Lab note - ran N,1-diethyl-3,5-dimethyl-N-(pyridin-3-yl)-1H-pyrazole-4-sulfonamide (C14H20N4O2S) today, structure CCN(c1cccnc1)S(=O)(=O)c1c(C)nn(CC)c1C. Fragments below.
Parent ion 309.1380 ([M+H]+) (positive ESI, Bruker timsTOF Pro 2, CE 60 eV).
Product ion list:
SHORT (<5%):
78.035 [C5H4N+] 121.077 [C7H9N2+]
MEDIUM (5-30%):
79.043 [C5H5N+] 80.051 [C5H6N+]
TALL (>30%):
107.061 [C6H7N2+]
